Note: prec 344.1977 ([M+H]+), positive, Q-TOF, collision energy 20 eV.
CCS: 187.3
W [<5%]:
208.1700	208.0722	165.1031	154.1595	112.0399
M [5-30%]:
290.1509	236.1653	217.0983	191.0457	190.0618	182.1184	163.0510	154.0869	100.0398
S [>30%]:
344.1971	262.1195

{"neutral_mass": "343.1896", "precursor_ion": "C19H26N3O3+", "fragments": "290.1509 C15H20N3O3+, 262.1195 C13H16N3O3+, 191.0457 C9H7N2O3+", "formula": "C19H25N3O3", "smiles": "O=C(CCc1nc(-c2ccoc2)no1)N(CC1CC1)C1CCCCC1"}
